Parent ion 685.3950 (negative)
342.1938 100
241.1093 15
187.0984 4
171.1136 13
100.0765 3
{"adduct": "[2M-H]-", "formula": "C18H25N5O2", "fragments": "342.1938 C18H24N5O2-; 241.1093 C13H13N4O-; 171.1136 C8H15N2O2-", "groups": "amide, benzene ring", "name": "2,2-dimethyl-N-(2-{[(5-methyl-1H-1,2,4-triazol-3-yl)(phenyl)methyl]carbamoyl}ethyl)propanamide", "smiles": "Cc1nc(C(NC(=O)CCNC(=O)C(C)(C)C)c2ccccc2)n[nH]1", "instrument": "Bruker timsTOF Pro 2", "collision_energy": "stepped 20/40/60 eV", "ccs": "266.8"}
